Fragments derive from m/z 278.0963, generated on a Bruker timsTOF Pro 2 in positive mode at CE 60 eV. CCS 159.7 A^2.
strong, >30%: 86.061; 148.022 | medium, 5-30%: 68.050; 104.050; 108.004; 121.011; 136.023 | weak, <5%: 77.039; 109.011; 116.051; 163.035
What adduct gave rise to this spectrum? [M+H]+. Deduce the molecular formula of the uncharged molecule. C13H15N3O2S. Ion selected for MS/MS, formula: C13H16N3O2S+. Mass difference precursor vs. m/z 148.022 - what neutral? C5H10N2O2. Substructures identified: amide; alcohol; secondary amine; benzene ring; pyrrolidine; thiazole. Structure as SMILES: O=C(NCc1nc2ccccc2s1)C1CC(O)CN1.
